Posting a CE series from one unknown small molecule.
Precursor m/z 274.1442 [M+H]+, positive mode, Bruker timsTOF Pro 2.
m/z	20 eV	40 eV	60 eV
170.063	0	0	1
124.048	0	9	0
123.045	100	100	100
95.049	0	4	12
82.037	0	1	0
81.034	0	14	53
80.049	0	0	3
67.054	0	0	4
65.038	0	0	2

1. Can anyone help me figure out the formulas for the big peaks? 123.045 C7H7O2+, 95.049 C6H7O+, 81.034 C5H5O+
2. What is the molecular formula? C16H19NO3
3. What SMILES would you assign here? CCCOc1ccccc1NC(=O)c1cc(C)oc1C
4. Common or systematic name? 2,5-dimethyl-N-(2-propoxyphenyl)furan-3-carboxamide
